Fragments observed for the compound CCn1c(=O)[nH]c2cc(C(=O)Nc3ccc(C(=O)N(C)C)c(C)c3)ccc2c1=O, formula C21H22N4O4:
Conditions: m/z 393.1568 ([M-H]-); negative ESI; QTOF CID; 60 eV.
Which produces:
(75.025 1.00),(115.030 0.24) C7H3N2-,(118.029 0.27),(160.027 0.08) C8H4N2O2-,(188.059 0.13) C10H8N2O2-,(189.068 0.26),(279.116 0.40),(322.119 0.13) C18H16N3O3-
